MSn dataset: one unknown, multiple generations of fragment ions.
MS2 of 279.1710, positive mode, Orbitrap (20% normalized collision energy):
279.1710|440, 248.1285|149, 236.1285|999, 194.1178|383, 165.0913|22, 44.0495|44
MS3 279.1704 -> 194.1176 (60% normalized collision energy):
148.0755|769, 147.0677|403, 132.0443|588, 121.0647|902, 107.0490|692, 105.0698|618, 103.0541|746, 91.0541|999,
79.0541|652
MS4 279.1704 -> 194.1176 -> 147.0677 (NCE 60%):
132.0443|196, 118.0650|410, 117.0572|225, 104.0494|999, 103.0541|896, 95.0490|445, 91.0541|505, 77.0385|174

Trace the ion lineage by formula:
C15H23N2O3+ -(C4H7NO)-> C11H16NO2+ -(C2H7O)-> C9H9NO+
1. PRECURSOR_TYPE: [M+H]+
2. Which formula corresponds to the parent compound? C15H22N2O3
3. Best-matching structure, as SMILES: CNCCC(=O)N1CCc2cc(OC)c(OC)cc2C1
